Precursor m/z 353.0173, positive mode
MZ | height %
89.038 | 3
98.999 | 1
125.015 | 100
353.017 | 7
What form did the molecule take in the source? [M+H]+. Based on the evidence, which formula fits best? C15H13ClN2O2S2. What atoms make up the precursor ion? C15H14ClN2O2S2+. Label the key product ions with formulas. 125.015 C7H6Cl+, 89.038 C7H5+. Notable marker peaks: 125.015 = chlorobenzyl. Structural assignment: Cc1ccc2c(c1)NC(SCc1ccccc1Cl)=NS2(=O)=O. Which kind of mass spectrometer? Orbitrap ID-X. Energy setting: merged NCE 20/30/60.
